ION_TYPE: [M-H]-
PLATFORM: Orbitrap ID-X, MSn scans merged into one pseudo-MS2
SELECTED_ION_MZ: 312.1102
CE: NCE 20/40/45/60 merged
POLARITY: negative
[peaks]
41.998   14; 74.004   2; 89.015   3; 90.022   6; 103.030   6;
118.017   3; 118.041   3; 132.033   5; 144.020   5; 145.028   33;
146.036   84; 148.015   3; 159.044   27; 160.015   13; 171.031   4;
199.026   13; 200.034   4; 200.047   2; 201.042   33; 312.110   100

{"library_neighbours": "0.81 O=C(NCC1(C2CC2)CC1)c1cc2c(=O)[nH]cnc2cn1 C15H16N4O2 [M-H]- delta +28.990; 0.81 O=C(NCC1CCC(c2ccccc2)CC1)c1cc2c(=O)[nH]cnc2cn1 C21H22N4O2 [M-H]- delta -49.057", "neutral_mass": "313.1175", "formula": "C15H15N5O3", "fragments": "201.042 C9H5N4O2-, 146.036 C7H4N3O-, 145.028 C7H3N3O-", "smiles": "C1(=O)CN(C(=O)c2cc3c(=O)nc[nH]c3cn2)CCN1C1CC1"}
